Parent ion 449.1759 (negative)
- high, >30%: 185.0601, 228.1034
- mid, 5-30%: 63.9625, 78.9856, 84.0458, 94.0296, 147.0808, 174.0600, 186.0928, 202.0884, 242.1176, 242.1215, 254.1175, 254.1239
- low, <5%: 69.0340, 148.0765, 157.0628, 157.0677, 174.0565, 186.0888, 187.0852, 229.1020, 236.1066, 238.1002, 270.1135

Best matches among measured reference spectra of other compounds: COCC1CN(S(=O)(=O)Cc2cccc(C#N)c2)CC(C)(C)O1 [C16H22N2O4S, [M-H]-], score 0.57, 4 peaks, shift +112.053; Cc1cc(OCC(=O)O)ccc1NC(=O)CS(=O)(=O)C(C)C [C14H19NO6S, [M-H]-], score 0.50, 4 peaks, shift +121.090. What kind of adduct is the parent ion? [M+HCOO]-. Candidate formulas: C21H28N2O4S (+1.8 ppm), C24H24F4O (+3.4 ppm), C14H22F6N6O (+4.4 ppm), C12H27F3N8S2 (+6.1 ppm), C19H27F3N2O2S (+7.8 ppm); 124 CHNOPSFCl formulas within 10 ppm. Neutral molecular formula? C21H28N2O4S. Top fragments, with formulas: 254.1175 C16H16NO2-, 228.1034 C14H14NO2-, 202.0884 C12H12NO2-, 186.0928 C12H12NO-, 147.0808 C10H11O-, 84.0458 C4H6NO-, 78.9856 CH3O2S-, 63.9625 O2S-. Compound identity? 2-(6,7-dimethyl-1-benzofuran-3-yl)-N-[1,1-dioxo-4-(piperidin-1-yl)-1lambda6-thiolan-3-yl]acetamide. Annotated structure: Cc1ccc2c(CC(=O)NC3CS(=O)(=O)CC3N3CCCCC3)coc2c1C. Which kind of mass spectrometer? Bruker timsTOF Pro 2. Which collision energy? 60 eV. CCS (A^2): 201.2.
